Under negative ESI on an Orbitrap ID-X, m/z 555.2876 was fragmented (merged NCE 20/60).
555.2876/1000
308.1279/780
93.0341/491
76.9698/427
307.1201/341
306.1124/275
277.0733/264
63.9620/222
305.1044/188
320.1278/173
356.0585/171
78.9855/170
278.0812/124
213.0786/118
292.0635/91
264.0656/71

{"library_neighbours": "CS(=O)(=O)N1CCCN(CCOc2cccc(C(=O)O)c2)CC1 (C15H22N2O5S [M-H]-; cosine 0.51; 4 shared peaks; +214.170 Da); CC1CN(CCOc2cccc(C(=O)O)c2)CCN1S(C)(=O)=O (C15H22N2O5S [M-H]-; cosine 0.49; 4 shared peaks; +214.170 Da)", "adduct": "[M-H]-", "candidate_formulas": "C27H48F3O4PS (-2.6 ppm), C22H40F4N8O2S (+3.2 ppm), C21H42F2N8O5S (-3.3 ppm), C31H44N2O5S (-4.0 ppm); 138 CHNOPSFCl formulas within 5 ppm", "formula": "C31H44N2O5S", "rdbe": "11", "class": "Organic oxygen compounds > Organooxygen compounds > Carbonyl compounds", "name": "Dronedarone", "smiles": "CCCCc1oc2ccc(NS(C)(=O)=O)cc2c1C(=O)c1ccc(OCCCN(CCCC)CCCC)cc1"}
